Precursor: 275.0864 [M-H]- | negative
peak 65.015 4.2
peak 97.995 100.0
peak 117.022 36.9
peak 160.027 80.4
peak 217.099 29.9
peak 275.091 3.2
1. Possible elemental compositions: C9H19F2O5P (-0.5 ppm), C14H16N2O2S (+1.5 ppm), C7H13FN8OS (+7.1 ppm); 35 CHNOPSFCl formulas within 10 ppm
2. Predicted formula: C14H16N2O2S
3. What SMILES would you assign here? CC(C)COc1ccc(C(=O)Nc2nccs2)cc1
4. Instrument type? Bruker timsTOF Pro 2
5. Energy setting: 40 eV
6. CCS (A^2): 172.1
